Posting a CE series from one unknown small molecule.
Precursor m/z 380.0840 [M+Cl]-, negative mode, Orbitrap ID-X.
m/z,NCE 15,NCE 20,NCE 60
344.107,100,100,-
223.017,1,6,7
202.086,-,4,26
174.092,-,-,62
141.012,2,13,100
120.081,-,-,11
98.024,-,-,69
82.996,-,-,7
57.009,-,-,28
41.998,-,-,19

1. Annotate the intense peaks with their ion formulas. 344.107 C17H18N3O3S-; 202.086 C12H12NO2-; 174.092 C11H12NO-; 98.024 C4H4NO2-; 57.009 CHN2O-; 41.998 CNO-
2. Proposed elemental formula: C17H19N3O3S
3. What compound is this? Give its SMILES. Cc1ccc(NC(=O)CCC(=O)NNC(=O)c2cccs2)cc1C
